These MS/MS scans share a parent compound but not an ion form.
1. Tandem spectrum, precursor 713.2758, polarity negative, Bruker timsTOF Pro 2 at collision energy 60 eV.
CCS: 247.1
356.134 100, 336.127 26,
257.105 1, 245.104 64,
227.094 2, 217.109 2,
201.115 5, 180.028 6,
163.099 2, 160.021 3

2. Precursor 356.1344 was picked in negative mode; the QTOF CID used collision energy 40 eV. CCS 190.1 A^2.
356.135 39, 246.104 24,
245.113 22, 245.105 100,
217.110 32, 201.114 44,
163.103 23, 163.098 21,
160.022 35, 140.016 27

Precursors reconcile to 357.1415 from 713.2758 as [2M-H]-, 357.1417 from 356.1344 as [M-H]-.
- Molecular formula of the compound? C15H18F3N5O2
- Fragment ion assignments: from the [2M-H]- precursor, 356.134 C15H17F3N5O2-; 245.104 C12H13N4O2-; 201.115 C11H13N4-; 160.021 C6H4F2NO2-
- Predicted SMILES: C1C(C(=O)Nc2cncnc2N2CCCC2)CC(=O)N1CC(F)(F)F
